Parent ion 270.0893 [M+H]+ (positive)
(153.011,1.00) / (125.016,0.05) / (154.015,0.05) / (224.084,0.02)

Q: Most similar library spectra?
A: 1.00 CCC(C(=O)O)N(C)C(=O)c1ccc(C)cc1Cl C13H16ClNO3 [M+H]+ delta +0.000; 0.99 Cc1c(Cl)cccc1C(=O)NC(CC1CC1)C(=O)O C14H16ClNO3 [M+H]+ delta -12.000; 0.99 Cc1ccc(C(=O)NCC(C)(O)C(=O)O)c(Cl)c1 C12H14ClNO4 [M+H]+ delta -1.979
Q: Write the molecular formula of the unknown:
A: C13H16ClNO3
Q: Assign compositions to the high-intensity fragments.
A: 153.011 C8H6ClO+; 125.016 C7H6Cl+
Q: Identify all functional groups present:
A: carboxylic acid; amide; benzene ring; aryl chloride
Q: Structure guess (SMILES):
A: Cc1c(Cl)cccc1C(=O)NC(C(=O)O)C(C)C
Q: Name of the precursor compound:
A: (2R)-2-[(3-chloro-2-methylphenyl)formamido]-3-methylbutanoic acid
Q: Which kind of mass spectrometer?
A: Bruker timsTOF Pro 2
Q: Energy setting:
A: 20 eV
Q: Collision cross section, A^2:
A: 160.3
